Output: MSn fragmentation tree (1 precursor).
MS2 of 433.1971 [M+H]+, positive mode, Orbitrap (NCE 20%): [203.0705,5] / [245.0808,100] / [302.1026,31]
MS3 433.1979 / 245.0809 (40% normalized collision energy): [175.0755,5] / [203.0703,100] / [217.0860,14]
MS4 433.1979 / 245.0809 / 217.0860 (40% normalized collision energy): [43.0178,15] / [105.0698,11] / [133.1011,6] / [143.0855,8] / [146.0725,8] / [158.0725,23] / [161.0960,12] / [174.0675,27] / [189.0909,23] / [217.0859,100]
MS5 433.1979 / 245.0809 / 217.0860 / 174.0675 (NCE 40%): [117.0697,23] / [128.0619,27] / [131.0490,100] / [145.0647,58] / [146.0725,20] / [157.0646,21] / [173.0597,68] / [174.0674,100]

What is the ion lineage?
C22H29N2O7+, minus C8H16N2O3 gives C14H13O4+, minus CO gives C13H13O3+, minus C2H3O gives C11H10O2+
Question: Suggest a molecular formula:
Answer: C22H28N2O7
Question: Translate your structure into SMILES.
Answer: Cc1c(CCC(=O)NCC(=O)NC(CC(C)C)C(=O)O)c(=O)oc2c(C)c(O)ccc12
Question: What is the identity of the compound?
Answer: EiM07-28458
